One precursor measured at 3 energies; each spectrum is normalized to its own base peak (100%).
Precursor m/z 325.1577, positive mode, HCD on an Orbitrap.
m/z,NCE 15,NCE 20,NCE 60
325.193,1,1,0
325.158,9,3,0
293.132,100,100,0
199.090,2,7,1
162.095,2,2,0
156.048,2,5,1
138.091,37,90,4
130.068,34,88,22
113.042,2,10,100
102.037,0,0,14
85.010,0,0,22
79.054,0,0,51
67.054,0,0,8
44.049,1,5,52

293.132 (C15H21N2O2S+) rules the low-energy spectrum, and 113.042 (C6H9S+) rules the high-energy one.
Question: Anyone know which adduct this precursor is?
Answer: [M+H]+
Question: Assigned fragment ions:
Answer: 293.132 C15H21N2O2S+; 138.091 C8H12NO+; 130.068 C6H12NS+; 113.042 C6H9S+; 102.037 C4H8NS+; 85.010 C4H5S+; 79.054 C6H7+; 44.049 C2H6N+
Question: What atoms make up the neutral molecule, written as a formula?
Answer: C16H24N2O3S
Question: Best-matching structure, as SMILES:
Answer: COC1(CNC(=O)NCCOc2ccccc2)CCSCC1
